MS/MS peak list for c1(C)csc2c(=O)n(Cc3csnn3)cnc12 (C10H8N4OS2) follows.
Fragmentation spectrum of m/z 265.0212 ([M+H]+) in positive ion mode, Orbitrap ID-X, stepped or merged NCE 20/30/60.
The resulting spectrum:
- s above 30% of base peak: 167.0271
- m 5-30%: 209.0200, 70.9948, 265.0209, 140.0164, 150.0007, 44.9793, 112.0214, 124.0214
- w below 5%: 151.0322, 237.0149, 97.0105
